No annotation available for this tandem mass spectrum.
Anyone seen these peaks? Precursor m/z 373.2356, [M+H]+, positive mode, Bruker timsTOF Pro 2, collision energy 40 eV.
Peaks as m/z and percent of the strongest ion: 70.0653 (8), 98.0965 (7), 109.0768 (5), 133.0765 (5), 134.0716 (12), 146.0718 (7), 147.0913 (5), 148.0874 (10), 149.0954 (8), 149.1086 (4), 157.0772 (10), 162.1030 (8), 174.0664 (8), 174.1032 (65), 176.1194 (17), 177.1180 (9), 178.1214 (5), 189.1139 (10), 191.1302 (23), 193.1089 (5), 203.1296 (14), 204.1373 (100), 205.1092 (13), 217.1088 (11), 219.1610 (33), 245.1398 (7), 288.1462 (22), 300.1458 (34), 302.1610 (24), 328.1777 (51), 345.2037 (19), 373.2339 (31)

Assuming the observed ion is [M+H]+, M is 373.2356 - 1.0073 = 372.2283 Da.
42 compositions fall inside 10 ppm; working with C19H28N6O2 (+2.6 ppm; RDBE 9).
Fragment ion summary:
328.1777 C17H22N5O2+, loss of dimethylamine or ethylamine (C2H7N)
302.1610 C15H20N5O2+, loss of C4H9N
300.1458 C15H18N5O2+, loss of C4H11N
288.1462 C14H18N5O2+, loss of C5H11N
219.1610 C12H19N4+, loss of C7H10N2O2
191.1302 C10H15N4+, loss of C9H14N2O2
174.1032 C10H12N3+, loss of C9H17N3O2
Each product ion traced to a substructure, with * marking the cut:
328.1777 *C1CCN(c2nc(C(=O)N(C)Cc3cc(C)on3)nc(C)c2C)C1
219.1610 *c1nc(C)c(C)c(N2CCC(N(C)C)C2)n1
174.1032 *c1nc(C)c(C)c(N2CCC(*)C2)n1
Answer: C19H28N6O2, Cc1cc(CN(C)C(=O)c2nc(C)c(C)c(N3CCC(N(C)C)C3)n2)no1
